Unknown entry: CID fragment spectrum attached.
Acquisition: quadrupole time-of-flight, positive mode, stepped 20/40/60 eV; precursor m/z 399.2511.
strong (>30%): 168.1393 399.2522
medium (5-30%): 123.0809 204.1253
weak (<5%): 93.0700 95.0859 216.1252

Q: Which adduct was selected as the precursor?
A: [M+H]+
Q: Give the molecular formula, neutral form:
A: C21H30N6O2
Q: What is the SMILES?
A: N1(CC(=O)Nc2cc(C)nn2-c2nc(C)cc(C)n2)CCCC2(CCOCC2)C1
